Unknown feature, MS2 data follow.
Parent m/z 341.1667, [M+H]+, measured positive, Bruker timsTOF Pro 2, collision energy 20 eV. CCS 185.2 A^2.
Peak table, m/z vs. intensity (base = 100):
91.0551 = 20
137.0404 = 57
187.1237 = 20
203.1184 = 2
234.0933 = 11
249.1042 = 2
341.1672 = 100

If [M+H]+ is correct, the neutral compound is 341.1667 - 1.0073 = 340.1594 Da.
The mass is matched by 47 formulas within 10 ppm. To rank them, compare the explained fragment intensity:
C13H21FN8S +0.1 ppm, 100%
C20H21FN2O2 +2.1 ppm, 100%
C12H20N8O4 -3.9 ppm, 100%
C23H20N2O +5.5 ppm, 100%
Tied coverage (C20H21FN2O2 / C12H20N8O4). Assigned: C20H21FN2O2 | +2.1 ppm | RDBE 11
Candidate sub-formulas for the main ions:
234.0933 C13H13FNO2+, loss of C7H9N
137.0404 C8H6FO+, loss of C12H16N2O
Annotation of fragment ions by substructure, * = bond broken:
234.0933 *C(=O)C1CCN(C(=O)c2ccc(C)c(F)c2)C1
137.0404 *C(=O)c1ccc(C)c(F)c1
In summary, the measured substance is Cc1ccc(C(=O)N2CCC(C(=O)NCc3ccccc3)C2)cc1F, of composition C20H21FN2O2.
